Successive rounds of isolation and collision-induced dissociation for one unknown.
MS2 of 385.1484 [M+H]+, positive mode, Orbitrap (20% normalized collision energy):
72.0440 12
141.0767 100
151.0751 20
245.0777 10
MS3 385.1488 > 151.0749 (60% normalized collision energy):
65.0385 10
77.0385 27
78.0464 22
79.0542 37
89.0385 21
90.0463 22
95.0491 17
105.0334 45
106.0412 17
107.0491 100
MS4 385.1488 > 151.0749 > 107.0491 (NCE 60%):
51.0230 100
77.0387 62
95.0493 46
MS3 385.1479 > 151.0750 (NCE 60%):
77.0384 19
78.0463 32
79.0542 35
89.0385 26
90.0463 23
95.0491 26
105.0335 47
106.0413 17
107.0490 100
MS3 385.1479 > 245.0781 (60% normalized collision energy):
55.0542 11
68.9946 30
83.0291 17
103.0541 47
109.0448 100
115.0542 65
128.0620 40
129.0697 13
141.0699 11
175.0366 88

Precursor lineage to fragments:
C17H20F3N4O3+ -(C5H8N4O)-> C12H12F3O2+
Question: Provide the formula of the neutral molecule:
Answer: C17H19F3N4O3
Question: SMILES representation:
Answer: O=C(CCn1ccnn1)NC1(c2cccc(OC(F)(F)F)c2)CCOCC1
